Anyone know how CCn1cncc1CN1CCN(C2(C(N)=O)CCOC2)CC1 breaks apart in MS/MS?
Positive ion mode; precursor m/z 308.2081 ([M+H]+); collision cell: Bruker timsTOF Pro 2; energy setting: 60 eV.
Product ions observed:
over 30%: 81.045 [C4H5N2+] 97.076 [C5H9N2+] 98.084 [C5H10N2+] 109.077 [C6H9N2+]. 5 to 30%: 69.045 [C3H5N2+] 83.060 [C4H7N2+]. up to 5%: 70.065 [C4H8N+] 82.065 [C5H8N+].
Collision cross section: 178.3
